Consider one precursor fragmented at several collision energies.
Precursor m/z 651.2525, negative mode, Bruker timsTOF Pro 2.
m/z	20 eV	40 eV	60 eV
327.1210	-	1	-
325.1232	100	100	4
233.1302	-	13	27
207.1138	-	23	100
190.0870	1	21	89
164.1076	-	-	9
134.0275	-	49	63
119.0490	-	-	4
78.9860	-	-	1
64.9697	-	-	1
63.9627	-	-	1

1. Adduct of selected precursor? [2M-H]-
2. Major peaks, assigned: 233.1302 C13H17N2O2-; 207.1138 C11H15N2O2-; 190.0870 C11H12NO2-; 134.0275 C4H8NO2S-
3. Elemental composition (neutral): C15H22N2O4S
4. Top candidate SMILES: CC(CCc1ccc(O)cc1)NC(=O)N1CCS(=O)(=O)CC1
